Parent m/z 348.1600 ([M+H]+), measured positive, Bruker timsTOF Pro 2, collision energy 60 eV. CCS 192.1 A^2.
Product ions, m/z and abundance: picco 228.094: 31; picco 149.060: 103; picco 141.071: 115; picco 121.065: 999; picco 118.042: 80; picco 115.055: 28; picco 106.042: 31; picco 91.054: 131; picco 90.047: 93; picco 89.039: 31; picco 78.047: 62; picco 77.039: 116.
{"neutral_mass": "347.1521", "precursor_ion": "C22H22NO3+", "fragments": "121.065 C8H9O+; 91.054 C7H7+; 77.039 C6H5+", "diagnostic_ions": "91.054 = benzyl/tropylium; 77.039 = phenyl", "formula": "C22H21NO3", "rdbe": "13", "groups": "ester; amide; methoxy; benzene ring", "name": "methyl 4-{[N-methyl-2-(naphthalen-2-yl)acetamido]methyl}benzoate", "smiles": "COC(=O)c1ccc(CN(C)C(=O)Cc2ccc3ccccc3c2)cc1"}
